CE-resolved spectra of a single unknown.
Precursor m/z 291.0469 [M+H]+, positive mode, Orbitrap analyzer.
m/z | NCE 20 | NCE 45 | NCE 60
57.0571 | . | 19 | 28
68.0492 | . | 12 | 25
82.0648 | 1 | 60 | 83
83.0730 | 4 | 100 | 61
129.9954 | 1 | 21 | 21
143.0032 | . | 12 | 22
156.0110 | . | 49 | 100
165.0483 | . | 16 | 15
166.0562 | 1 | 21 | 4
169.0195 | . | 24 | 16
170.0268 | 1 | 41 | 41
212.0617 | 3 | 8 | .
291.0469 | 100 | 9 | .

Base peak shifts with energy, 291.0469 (C10H15N2O4S2+) first, then 156.0110 (C6H6NO2S+) at the top of the ramp.
FORMULA: C10H14N2O4S2
SMILES: CS(=O)(=O)N1CCC(c2ncc(C(=O)O)s2)CC1
